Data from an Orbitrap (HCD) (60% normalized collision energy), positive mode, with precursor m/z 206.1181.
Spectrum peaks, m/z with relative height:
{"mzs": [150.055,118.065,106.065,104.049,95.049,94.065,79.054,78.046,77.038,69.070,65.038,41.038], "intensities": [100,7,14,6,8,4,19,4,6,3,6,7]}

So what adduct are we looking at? [M+H]+. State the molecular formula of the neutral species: C12H15NO2. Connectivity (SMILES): O=C(O)c1ccc(N2CCCCC2)cc1.
